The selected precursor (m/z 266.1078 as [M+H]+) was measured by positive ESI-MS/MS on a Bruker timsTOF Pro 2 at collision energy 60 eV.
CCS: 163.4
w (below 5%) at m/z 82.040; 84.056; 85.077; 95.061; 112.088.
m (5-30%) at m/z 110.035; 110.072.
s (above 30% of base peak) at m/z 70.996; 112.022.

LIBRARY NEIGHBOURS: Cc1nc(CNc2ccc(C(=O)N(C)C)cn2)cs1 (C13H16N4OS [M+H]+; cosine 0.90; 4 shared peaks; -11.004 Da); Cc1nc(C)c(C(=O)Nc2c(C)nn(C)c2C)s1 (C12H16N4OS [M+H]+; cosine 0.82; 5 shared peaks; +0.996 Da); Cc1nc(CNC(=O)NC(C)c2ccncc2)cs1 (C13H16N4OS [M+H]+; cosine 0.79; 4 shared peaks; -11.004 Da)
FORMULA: C11H15N5OS
FRAGMENTS: 112.022 C5H6NS+; 110.072 C5H8N3+; 110.035 C4H4N3O+
SMILES: CCn1cc(NC(=O)NCc2csc(C)n2)cn1
